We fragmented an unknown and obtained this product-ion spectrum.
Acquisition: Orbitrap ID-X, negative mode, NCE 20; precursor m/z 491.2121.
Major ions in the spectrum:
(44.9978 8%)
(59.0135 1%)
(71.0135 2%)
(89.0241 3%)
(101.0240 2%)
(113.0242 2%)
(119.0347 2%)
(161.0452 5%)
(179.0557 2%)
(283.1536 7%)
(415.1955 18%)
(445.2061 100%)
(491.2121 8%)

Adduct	[M+HCOO]-
Fragments	445.2061 C21H33O10-, 415.1955 C20H31O9-, 283.1536 C15H23O5-, 161.0452 C6H9O5-, 89.0241 C3H5O3-, 44.9978 CHO2-
Formula	C21H34O10
Class	Organooxygen compounds / Carbohydrates and carbohydrate conjugates
Groups	lactone; ketone; alcohol; glycoside
Smiles	CC(=O)C1CC(C(C)(C)OC2OC(CO)C(O)C(O)C2O)CCC2(CO)OC(=O)CC12
